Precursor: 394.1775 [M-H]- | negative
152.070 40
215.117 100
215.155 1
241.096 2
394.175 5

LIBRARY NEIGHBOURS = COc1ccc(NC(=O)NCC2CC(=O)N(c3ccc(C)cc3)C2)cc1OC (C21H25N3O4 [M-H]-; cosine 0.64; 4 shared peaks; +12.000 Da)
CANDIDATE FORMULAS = C14H27ClFN7O3 (0.0 ppm), C15H30F4NO4P (-0.2 ppm), C22H25N3O4 (+0.7 ppm), C20H30NO5P (-3.5 ppm); 41 CHNOPSFCl formulas within 5 ppm
FORMULA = C22H25N3O4
SMILES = COc1cc(NC(=O)Nc2ccc3c(c2)CCCN3C(=O)C2CC2)cc(OC)c1
INSTRUMENT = Orbitrap ID-X
COLLISION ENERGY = 15% (normalized)
